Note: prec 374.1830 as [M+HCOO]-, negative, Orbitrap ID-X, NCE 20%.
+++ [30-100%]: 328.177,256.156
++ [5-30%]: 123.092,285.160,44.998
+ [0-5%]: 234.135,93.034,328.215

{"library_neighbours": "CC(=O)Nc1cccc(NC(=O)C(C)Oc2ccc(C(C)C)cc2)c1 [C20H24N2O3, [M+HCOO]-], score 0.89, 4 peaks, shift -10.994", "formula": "C17H23N5O2", "groups": "amide; benzene ring", "smiles": "CC(Oc1ccccc1)C(=O)NCc1nnnn1C1CCCCC1"}
